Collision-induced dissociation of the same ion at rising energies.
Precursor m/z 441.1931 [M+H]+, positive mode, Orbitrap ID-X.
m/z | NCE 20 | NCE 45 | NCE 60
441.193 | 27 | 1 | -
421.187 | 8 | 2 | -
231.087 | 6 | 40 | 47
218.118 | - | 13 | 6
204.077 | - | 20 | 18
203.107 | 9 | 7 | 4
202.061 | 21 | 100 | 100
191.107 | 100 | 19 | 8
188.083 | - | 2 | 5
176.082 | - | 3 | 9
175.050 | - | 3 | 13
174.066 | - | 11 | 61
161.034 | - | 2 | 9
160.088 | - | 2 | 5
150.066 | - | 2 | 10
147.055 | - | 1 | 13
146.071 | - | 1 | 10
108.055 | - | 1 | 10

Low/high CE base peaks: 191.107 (C12H15O2+) / 202.061 (C10H8N3O2+).
For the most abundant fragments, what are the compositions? 231.087 C11H11N4O2+; 218.118 C13H16NO2+; 204.077 C10H10N3O2+; 202.061 C10H8N3O2+; 191.107 C12H15O2+; 175.050 C9H7N2O2+; 174.066 C9H8N3O+; 147.055 C8H7N2O+
Identify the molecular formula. C23H25FN4O4
Annotated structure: COc1cc(OC)cc(C2(F)CCN(C(=O)c3ccc(=O)n(-c4cnn(C)c4)c3)CC2)c1
